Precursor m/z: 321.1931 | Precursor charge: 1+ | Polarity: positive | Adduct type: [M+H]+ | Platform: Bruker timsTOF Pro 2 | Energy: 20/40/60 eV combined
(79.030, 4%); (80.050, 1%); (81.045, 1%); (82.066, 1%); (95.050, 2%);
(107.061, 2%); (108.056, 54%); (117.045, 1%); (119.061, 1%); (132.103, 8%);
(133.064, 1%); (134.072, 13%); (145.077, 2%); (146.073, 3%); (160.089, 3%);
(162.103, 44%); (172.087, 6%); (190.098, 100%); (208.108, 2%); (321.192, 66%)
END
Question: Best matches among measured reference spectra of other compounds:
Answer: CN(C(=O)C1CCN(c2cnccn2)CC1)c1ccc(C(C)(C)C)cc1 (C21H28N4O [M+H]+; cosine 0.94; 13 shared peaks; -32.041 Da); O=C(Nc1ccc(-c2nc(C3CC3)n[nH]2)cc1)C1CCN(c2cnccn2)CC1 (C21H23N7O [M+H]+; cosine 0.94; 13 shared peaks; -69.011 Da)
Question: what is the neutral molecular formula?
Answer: C16H24N4O3
Question: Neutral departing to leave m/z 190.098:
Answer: C6H13NO2
Question: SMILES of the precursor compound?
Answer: n1ccnc(N2CCC(C(=O)N(CCC(=O)O)C(C)C)CC2)c1
